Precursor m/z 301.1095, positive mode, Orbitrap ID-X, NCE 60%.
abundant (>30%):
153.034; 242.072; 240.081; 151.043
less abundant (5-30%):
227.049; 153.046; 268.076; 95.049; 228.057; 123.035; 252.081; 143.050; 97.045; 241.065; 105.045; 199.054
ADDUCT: [M+H]+
FORMULA: C15H13FN4O2
SMILES: c1(C)nnc2c(NC(=O)c3ccc(OC)c(F)c3)cccn12
NAME: 3-FLUORO-4-METHOXY-N-{3-METHYL-[1,2,4]TRIAZOLO[4,3-A]PYRIDIN-8-YL}BENZAMIDE
